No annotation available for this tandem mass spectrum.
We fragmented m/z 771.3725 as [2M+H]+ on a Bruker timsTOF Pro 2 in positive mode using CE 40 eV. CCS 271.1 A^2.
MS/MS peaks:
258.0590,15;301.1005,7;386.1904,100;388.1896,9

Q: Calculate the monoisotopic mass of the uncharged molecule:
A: 385.1824
Q: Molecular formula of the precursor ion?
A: C42H55N6O4S2+
Q: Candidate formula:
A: C21H27N3O2S
Q: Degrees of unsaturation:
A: 10
Q: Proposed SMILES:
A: C(c1ccc(C(=O)NCc2cccc(C(=O)NCC)c2)s1)N1CCCCC1
